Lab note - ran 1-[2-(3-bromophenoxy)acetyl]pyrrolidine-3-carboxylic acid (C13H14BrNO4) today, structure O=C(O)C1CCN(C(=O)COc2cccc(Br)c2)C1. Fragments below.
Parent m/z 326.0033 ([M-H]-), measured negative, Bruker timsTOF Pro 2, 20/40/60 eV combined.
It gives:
78.9190 68% [Br-], 114.0562 12% [C5H8NO2-], 169.9613 15%, 170.9451 82% [C6H4BrO-], 224.0077 33% [C10H11BrN-], 227.9663 50% [C8H7BrNO2-],
282.0135 3% [C12H13BrNO2-], 326.0031 100% [C13H13BrNO4-]
CCS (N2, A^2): 179.3
